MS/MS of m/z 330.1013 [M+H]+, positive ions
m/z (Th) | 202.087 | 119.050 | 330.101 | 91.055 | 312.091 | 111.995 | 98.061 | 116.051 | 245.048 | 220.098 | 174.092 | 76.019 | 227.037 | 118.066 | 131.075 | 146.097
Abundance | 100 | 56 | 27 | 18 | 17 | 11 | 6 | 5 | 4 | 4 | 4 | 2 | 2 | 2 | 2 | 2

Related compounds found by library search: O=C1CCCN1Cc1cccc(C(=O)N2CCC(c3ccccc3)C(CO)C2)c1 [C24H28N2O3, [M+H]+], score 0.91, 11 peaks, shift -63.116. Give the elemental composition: C17H16ClN3O2. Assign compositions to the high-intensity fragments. 202.087 C12H12NO2+, 119.050 C8H7O+, 91.055 C7H7+. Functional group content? amide; lactam; benzene ring; pyridine; aryl chloride. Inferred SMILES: c1(Cl)ccc(NC(=O)c2cccc(CN3CCCC3=O)c2)nc1. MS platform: Bruker timsTOF Pro 2. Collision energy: stepped 20/40/60 eV. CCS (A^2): 175.0.
